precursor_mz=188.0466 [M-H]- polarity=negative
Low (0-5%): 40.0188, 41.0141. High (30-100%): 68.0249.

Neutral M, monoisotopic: 189.0538
Anyone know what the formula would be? C9H7N3O2
Give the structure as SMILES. O=C(O)c1cccc(-n2ccnn2)c1
MS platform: Orbitrap ID-X
CE: NCE 60%
